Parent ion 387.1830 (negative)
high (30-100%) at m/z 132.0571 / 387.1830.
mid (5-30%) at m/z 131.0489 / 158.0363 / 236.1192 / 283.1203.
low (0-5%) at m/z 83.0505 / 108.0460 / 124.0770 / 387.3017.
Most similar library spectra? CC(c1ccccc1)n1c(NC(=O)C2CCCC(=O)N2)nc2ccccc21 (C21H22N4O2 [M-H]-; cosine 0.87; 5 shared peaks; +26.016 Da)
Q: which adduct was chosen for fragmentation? [M-H]-
Formula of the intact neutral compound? C23H24N4O2
SMILES: Cc1ccccc1Cn1c(NC(=O)CCc2c(C)noc2C)nc2ccccc21
MS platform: Bruker timsTOF Pro 2
Collision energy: stepped 20/40/60 eV
Collision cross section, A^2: 197.9
